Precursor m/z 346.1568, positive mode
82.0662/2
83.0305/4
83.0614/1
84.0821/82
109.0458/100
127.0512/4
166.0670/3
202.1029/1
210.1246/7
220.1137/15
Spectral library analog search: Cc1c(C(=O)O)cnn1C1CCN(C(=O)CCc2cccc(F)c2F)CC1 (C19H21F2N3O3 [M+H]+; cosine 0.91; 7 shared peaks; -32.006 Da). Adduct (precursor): [M+H]+. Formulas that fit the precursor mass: C19H24NO3P (+0.4 ppm), C18H20FN3O3 (+1.9 ppm), C13H26F2NO5P (-6.2 ppm); 59 CHNOPSFCl formulas within 10 ppm. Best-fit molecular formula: C18H20FN3O3. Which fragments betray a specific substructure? 109.0458 = fluorobenzyl; 84.0821 = tetrahydropyridinium (piperidine type). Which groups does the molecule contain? carboxylic acid; amide; benzene ring; piperidine; pyrazole; aryl fluoride. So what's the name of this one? 1-{1-[2-(4-fluorophenyl)acetyl]piperidin-4-yl}-5-methyl-1H-pyrazole-4-carboxylic acid. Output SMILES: Cc1c(C(=O)O)cnn1C1CCN(C(=O)Cc2ccc(F)cc2)CC1. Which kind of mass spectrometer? Bruker timsTOF Pro 2. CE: 40 eV. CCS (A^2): 182.1.
